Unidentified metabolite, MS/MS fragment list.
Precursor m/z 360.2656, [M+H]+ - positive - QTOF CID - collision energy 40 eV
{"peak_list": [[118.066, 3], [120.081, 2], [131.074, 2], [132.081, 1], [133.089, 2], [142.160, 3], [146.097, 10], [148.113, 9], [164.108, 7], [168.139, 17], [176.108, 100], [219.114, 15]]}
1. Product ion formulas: 219.114 C12H15N2O2+; 176.108 C11H14NO+; 168.139 C10H18NO+
2. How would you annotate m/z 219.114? C12H15N2O2+
3. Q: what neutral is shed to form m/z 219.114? C9H19N
4. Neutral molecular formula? C21H33N3O2
5. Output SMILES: CC(C)(C)C1CCN(C(=O)NCc2ccccc2N2CCOCC2)CC1
6. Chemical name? 4-tert-butyl-N-{[2-(morpholin-4-yl)phenyl]methyl}piperidine-1-carboxamide
